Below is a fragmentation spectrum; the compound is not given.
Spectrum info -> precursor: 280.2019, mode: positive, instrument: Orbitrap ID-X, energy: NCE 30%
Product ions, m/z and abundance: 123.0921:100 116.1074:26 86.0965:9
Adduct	[M+H]+
Formula	C15H25N3O2
Smiles	CCC1CN(C(=O)CC(C)c2c(C)n[nH]c2C)CC1O
Name	3-(3,5-dimethyl-1H-pyrazol-4-yl)-1-(3-ethyl-4-hydroxypyrrolidin-1-yl)butan-1-one
